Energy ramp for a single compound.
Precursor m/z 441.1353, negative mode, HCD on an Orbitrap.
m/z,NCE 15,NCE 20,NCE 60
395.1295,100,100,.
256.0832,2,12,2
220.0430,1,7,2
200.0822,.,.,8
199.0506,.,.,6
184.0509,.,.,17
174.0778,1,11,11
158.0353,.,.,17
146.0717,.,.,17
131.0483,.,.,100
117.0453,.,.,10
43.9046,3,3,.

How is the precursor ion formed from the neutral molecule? [M+HCOO]-
Major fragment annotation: 395.1295 C19H19N6O2S-, 256.0832 C12H10N5O2-
Formula: C19H20N6O2S
Top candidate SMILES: c1cc(NC(=O)CCC(=O)N2CCc3sccc3C2)cc(-c2nnnn2C)c1
